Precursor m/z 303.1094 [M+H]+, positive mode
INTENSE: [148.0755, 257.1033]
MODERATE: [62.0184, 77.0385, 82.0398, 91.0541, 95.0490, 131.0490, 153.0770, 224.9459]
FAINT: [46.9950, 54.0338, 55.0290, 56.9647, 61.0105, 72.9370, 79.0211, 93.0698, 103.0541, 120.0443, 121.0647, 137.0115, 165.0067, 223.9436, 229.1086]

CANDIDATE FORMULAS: C14H14N4O4 (+2.0 ppm), C12H16F2N4OS (+2.8 ppm), C9H15ClN8O2 (+4.9 ppm); 24 CHNOPSFCl formulas within 5 ppm
FORMULA: C14H14N4O4
SMILES: O=C(O)C1c2ccccc2OCCN1C(=O)Cn1nccn1
INSTRUMENT: Orbitrap ID-X, MSn scans merged into one pseudo-MS2
COLLISION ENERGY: NCE 15/20/40/60 merged
